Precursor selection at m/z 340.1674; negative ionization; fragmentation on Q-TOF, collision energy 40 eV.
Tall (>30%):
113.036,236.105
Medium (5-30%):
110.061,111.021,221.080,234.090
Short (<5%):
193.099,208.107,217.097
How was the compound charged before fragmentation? [M-H]-
The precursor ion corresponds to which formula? C19H22N3O3-
What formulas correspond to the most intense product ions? 236.105 C11H14N3O3-, 234.090 C11H12N3O3-, 221.080 C10H11N3O3-, 193.099 C10H13N2O2-, 113.036 C4H5N2O2-, 111.021 C4H3N2O2-, 110.061 C6H8NO-
Elemental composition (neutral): C19H23N3O3
double_bond_equivalents: 10
Give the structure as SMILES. Cc1noc(C)c1CCN1C(=O)NC(C)(CCc2ccccc2)C1=O
Identified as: 3-[2-(3,5-dimethyl-1,2-oxazol-4-yl)ethyl]-5-methyl-5-(2-phenylethyl)imidazolidine-2,4-dione
